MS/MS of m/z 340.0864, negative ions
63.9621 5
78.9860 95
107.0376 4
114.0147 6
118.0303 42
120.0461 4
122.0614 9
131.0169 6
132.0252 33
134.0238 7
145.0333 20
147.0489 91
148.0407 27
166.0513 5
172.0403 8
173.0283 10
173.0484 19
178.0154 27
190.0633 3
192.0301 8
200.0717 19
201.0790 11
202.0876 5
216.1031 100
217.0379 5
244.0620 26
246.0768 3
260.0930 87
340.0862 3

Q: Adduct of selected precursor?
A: [M-H]-
Q: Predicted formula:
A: C15H19NO6S
Q: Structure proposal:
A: COc1cc(NC(=O)C2(S(C)(=O)=O)CCCC2)ccc1C(=O)O
Q: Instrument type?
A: Bruker timsTOF Pro 2
Q: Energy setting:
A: 40 eV
Q: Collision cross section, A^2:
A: 179.3
